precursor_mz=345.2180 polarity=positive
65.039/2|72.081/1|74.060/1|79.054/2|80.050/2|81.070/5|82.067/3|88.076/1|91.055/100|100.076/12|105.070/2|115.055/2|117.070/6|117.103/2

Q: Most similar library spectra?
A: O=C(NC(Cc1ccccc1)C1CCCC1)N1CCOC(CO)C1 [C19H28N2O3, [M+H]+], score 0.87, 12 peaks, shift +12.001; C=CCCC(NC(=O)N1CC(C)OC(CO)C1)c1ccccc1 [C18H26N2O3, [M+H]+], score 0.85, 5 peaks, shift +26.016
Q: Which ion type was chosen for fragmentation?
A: [M+H]+
Q: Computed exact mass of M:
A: 344.2100
Q: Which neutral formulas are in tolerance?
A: C20H28N2O3 (+2.1 ppm), C10H26F2N8O3 (+3.3 ppm), C15H26F2N6O (-8.4 ppm); 27 CHNOPSFCl formulas within 10 ppm
Q: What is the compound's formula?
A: C20H28N2O3
Q: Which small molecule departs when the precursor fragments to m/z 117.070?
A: C11H20N2O3
Q: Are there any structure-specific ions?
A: 100.076 = methylene-morpholinium; 91.055 = benzyl/tropylium
Q: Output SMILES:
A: CC(=O)NCC1CN(C(=O)C2CCC(c3ccccc3)CC2)CCO1
Q: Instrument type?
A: Bruker timsTOF Pro 2
Q: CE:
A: 60 eV
Q: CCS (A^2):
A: 190.2
